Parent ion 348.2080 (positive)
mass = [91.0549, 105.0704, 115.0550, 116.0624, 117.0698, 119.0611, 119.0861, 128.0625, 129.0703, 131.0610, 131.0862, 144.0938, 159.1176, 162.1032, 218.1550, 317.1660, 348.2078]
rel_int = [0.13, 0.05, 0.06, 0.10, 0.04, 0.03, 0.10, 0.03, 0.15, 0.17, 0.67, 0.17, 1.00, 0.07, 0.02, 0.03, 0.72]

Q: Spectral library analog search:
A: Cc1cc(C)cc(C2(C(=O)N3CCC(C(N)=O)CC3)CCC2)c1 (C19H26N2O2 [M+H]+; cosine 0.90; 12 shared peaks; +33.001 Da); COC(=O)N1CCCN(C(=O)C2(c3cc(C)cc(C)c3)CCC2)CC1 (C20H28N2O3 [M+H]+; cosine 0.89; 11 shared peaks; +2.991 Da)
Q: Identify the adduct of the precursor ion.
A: [M+H]+
Q: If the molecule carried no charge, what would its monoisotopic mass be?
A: 347.1998
Q: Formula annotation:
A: C22H25N3O
Q: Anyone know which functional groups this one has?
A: amide; benzene ring; imidazole
Q: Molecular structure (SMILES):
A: Cc1cc(C)cc(C2(C(=O)N(C)Cc3nc4ccccc4[nH]3)CCC2)c1
Q: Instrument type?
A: Bruker timsTOF Pro 2
Q: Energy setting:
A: 20/40/60 eV combined
Q: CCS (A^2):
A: 188.2
